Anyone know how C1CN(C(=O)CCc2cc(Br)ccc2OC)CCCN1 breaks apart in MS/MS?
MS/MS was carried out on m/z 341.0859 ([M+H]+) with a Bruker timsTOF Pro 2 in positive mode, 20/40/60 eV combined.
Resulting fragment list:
{"peak_list": {"341.087": [100, "C15H22BrN2O2+"], "101.108": [67, "C5H13N2+"], "198.976": [41, "C8H8BrO+"], "168.966": [27, "C7H6Br+"], "298.044": [16, "C13H17BrNO2+"], "212.992": [14, "C9H10BrO+"], "90.047": [6, "C7H6+"], "197.968": [4, "C8H7BrO+"], "104.063": [4, "C8H8+"], "134.073": [4, "C9H10O+"], "84.081": [3, "C5H10N+"], "119.050": [2, "C8H7O+"], "92.062": [2, "C7H8+"]}}
